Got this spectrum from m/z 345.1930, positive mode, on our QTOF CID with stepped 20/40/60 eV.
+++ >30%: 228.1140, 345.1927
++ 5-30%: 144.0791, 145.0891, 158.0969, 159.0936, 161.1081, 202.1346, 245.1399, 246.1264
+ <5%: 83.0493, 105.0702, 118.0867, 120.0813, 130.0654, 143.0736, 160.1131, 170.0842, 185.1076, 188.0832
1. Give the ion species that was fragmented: [M+H]+
2. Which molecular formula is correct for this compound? C18H24N4O3
3. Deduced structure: Cc1cc(C)cc(-n2nc(NC(=O)NC3(CO)CCOC3)cc2C)c1
